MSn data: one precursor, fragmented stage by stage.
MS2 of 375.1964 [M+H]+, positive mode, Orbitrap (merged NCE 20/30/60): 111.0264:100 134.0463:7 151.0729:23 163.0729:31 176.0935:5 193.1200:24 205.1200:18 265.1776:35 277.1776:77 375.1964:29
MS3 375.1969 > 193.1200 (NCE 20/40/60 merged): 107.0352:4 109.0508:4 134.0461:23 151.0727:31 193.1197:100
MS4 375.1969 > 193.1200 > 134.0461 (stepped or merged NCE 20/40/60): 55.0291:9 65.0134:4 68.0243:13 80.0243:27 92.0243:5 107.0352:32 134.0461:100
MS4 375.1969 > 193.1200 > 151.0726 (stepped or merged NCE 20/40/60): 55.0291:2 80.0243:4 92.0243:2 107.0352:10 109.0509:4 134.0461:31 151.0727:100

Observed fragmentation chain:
C18H27N6OS+ -(C10H14OS)-> C8H13N6+ -(C3H9N)-> C5H4N5+
C18H27N6OS+ -(C10H14OS)-> C8H13N6+ -(C3H6)-> C5H7N6+
FORMULA	C18H26N6OS
NAME	GV-58
SMILES	CCCn1cnc2c(NCc3ccc(C)s3)nc(NC(CC)CO)nc21
